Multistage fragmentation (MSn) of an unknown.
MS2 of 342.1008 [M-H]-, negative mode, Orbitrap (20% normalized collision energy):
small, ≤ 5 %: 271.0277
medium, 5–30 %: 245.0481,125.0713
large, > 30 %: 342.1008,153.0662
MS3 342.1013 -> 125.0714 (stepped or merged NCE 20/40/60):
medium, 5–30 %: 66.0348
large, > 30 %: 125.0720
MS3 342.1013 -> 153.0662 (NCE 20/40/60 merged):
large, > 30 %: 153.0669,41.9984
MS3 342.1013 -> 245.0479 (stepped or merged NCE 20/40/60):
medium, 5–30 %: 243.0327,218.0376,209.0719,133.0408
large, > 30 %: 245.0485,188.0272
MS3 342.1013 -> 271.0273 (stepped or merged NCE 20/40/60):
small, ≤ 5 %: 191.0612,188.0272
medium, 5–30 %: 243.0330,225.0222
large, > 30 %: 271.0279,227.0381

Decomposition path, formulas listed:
C18H17ClN3O2- -(C12H8ClNO)-> C6H9N2O-
C18H17ClN3O2- -(C11H8ClN)-> C7H9N2O2-
C18H17ClN3O2- -(C5H7NO)-> C13H10ClN2O-
C18H17ClN3O2- -(C4H9N)-> C14H8ClN2O2-
Formula	C18H18ClN3O2
Smiles	O=C(CNC(=O)c1cncc(-c2ccc(Cl)cc2)c1)NCC1CC1
Name	2-{[5-(4-chlorophenyl)pyridin-3-yl]formamido}-N-(cyclopropylmethyl)acetamide
